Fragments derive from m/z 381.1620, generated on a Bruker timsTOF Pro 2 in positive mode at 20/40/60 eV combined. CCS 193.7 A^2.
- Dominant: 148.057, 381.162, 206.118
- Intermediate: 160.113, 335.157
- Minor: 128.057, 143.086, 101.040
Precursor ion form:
[M+H]+
Determine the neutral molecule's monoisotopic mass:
380.1536
Best-matching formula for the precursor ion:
C22H22FN2O3+
Fragment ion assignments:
335.157 C21H20FN2O+; 148.057 C9H7FN+
Label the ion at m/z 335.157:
C21H20FN2O+
What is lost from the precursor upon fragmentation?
CH2O2 (formic acid (or H2O + CO)) to 335.157
Give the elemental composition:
C22H21FN2O3
Index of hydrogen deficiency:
13
Functional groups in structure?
carboxylic acid; amide; benzene ring; indole; piperidine; aryl fluoride
Molecular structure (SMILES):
O=C(Cc1c[nH]c2ccc(F)cc12)N1CCC(C(=O)O)(c2ccccc2)CC1
